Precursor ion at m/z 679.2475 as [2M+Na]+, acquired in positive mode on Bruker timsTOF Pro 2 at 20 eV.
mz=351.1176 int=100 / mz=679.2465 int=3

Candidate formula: C15H16N6O3
